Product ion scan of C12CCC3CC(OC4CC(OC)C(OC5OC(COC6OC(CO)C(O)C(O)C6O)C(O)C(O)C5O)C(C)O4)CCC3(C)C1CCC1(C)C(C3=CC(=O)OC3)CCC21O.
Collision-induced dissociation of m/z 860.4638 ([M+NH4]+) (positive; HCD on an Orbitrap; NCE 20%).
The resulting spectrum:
95.0489 23
113.0596 100
145.0496 24
145.0858 33
163.0602 16
189.0760 8
257.1021 13
275.1132 10
325.1134 31
339.2326 12
357.2430 27
375.2538 48
